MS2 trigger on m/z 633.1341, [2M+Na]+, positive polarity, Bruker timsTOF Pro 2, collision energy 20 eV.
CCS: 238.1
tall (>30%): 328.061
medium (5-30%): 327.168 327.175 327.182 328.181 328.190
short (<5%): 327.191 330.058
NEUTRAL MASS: 305.0722
FORMULA: C15H15NO4S
FRAGMENTS: 328.061 C15H15NNaO4S+
